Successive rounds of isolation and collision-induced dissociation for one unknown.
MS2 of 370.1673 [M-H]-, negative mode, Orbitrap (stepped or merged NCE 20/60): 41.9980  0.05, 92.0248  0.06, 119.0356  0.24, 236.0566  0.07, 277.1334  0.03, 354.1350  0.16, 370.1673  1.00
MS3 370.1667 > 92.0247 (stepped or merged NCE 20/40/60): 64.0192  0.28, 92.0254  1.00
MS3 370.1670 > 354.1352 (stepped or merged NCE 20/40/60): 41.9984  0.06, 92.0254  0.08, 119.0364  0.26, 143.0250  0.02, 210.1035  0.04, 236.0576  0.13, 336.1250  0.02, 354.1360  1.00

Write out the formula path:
C22H20N5O- -(CH4)-> C21H16N5O-
Elemental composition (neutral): C22H21N5O. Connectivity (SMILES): CC(C)(C)c1ccc(C(=O)Nc2cccc(-c3ccc4nncn4n3)c2)cc1.
